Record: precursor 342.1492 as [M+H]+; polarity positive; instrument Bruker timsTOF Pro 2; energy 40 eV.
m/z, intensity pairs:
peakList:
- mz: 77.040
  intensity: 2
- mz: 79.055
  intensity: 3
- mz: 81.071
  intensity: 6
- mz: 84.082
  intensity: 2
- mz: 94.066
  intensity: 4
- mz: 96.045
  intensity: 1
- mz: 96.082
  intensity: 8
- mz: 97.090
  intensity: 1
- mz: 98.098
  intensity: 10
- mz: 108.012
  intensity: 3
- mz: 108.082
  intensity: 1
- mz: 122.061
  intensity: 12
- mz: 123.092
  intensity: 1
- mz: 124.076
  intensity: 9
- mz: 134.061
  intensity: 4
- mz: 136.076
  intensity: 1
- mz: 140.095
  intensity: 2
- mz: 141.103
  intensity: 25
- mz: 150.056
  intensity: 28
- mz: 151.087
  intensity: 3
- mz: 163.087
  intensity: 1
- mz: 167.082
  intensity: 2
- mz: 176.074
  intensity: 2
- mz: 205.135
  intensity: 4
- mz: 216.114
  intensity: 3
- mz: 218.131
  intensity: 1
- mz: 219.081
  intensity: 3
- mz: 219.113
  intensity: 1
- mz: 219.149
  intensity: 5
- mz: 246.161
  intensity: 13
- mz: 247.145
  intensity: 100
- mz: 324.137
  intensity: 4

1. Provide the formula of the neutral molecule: C15H23N3O4S
2. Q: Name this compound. N-{[1-(4,5,6,7-tetrahydro-1,2-benzoxazole-3-carbonyl)piperidin-2-yl]methyl}methanesulfonamide
3. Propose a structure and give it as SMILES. CS(=O)(=O)NCC1CCCCN1C(=O)c1noc2c1CCCC2
